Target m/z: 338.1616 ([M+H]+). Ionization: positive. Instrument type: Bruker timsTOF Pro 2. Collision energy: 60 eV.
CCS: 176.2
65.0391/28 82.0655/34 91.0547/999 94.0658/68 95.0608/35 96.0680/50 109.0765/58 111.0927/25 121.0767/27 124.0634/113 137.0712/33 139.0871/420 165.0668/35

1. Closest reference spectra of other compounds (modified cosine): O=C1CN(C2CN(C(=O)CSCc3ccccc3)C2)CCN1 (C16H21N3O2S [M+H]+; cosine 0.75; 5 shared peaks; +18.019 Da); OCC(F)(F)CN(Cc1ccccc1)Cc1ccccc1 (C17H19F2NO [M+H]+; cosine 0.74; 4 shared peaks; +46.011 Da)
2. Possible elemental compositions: C18H19N5O2 (+1.3 ppm), C13H20ClN9 (+3.9 ppm), C15H25F2NO3S (+5.9 ppm), C16H18F3N5 (+8.6 ppm); 38 CHNOPSFCl formulas within 10 ppm
3. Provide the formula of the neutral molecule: C18H19N5O2
4. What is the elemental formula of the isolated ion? C18H20N5O2+
5. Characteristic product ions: 91.0547 = benzyl/tropylium
6. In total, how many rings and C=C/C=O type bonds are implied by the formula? 12
7. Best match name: 3-(1-benzyl-1H-pyrazol-3-yl)-1-(1,4-dimethyl-2-oxo-1,2-dihydropyridin-3-yl)urea
8. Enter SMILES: Cc1ccn(C)c(=O)c1NC(=O)Nc1ccn(Cc2ccccc2)n1
